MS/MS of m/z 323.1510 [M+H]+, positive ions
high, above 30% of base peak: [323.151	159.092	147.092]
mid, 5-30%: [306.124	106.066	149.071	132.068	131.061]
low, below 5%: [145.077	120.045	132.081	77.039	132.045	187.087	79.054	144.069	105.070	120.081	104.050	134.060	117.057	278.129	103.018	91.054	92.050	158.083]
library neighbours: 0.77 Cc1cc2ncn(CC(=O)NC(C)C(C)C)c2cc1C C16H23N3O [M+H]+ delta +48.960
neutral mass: 322.1430
formula: C18H18N4O2
fragments: 306.124 C18H16N3O2+; 159.092 C10H11N2+; 149.071 C8H9N2O+; 147.092 C9H11N2+; 106.066 C7H8N+
smiles: c1cc(C(N)=O)ccc1NC(=O)Cn1cnc2cc(C)c(C)cc21
instrument: Bruker timsTOF Pro 2
collision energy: stepped 20/40/60 eV
ccs: 181.2
